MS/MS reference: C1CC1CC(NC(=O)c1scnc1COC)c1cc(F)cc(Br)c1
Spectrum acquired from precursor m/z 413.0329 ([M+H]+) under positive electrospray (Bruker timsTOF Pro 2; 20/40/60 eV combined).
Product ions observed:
abundant [> 30 %]	126.0016; 141.0127; 156.0122 [C6H6NO2S+]; 186.9562 [C7H5BrF+]
less abundant [5–30 %]	147.0615; 162.0845 [C11H11F+]; 381.0086 [C16H15BrFN2OS+]
CCS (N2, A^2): 194.8
